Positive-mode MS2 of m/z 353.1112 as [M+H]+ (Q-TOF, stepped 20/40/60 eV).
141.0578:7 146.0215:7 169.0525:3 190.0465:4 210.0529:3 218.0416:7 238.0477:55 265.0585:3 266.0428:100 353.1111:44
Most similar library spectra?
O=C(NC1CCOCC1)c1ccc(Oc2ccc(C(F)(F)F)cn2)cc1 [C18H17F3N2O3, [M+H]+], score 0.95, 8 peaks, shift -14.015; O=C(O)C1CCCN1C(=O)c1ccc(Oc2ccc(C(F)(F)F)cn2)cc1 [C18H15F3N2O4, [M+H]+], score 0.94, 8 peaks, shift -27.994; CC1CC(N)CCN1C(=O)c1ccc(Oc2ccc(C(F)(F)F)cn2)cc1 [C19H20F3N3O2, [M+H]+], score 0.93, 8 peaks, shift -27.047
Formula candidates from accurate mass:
C17H15F3N2O3 (+1.3 ppm), C14H22ClFN2O3S (+4.4 ppm), C10H20F4N4OS2 (+7.0 ppm), C14H19F3N2O3S (-8.3 ppm); 105 CHNOPSFCl formulas within 10 ppm
Anyone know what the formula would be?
C17H15F3N2O3
Any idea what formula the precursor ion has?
C17H16F3N2O3+
Unsaturation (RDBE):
10
Structure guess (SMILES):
O=C(NC1CCOC1)c1ccc(Oc2ccc(C(F)(F)F)cn2)cc1
Structure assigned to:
N-(oxolan-3-yl)-4-{[5-(trifluoromethyl)pyridin-2-yl]oxy}benzamide
